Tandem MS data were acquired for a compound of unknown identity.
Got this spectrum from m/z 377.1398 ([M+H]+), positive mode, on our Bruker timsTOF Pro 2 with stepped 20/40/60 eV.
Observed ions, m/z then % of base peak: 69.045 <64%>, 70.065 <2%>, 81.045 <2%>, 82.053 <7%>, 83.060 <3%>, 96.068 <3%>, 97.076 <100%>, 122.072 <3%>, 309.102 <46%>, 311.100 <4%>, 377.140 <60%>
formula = C16H20N6O3S
name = 4-({3-ethyl-[1,2]oxazolo[5,4-b]pyridin-5-yl}sulfonyl)-2-(1H-imidazol-2-yl)-1-methylpiperazine
smiles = CCc1noc2ncc(S(=O)(=O)N3CCN(C)C(c4ncc[nH]4)C3)cc12
